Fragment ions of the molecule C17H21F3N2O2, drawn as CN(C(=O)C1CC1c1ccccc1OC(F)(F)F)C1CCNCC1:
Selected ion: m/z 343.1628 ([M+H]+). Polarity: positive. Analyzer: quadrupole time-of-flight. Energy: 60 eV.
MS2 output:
strong (>30%): 115.055
medium (5-30%): 145.046 143.050 144.058 84.081 125.039 211.038 142.042 133.045
weak (<5%): 109.045 239.043 89.039 114.047 135.061
CCS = 174.4
